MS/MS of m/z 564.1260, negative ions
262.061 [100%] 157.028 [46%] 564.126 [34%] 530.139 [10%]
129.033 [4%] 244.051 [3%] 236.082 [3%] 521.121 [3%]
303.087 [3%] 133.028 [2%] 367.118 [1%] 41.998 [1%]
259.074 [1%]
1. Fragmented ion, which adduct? [M-H]-
2. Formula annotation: C29H23N7O2S2
3. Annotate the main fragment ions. 262.061 C15H8N3O2-; 244.051 C15H6N3O-; 129.033 C7H3N3-
4. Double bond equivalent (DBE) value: 22
5. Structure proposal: O=C(c1ccccc1)c1ccc2nc(NC(=O)c3csc(C4CCN(c5ncnc6ccsc56)CC4)n3)[nH]c2c1
6. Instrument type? Orbitrap ID-X, MSn scans merged into one pseudo-MS2
7. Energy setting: merged NCE 20/40/45/60
